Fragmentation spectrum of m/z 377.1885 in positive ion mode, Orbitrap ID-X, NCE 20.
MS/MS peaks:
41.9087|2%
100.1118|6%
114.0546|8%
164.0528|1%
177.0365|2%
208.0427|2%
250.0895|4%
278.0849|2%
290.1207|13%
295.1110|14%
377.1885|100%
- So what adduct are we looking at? [M+H]+
- Formula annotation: C20H28N2O3S
- Compound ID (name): N-CYCLOHEXYL-2-(MORPHOLINE-4-CARBONYL)-4,5,6,7-TETRAHYDRO-1-BENZOTHIOPHENE-5-CARBOXAMIDE
- Proposed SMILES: O=C(NC1CCCCC1)C1CCc2sc(C(=O)N3CCOCC3)cc2C1
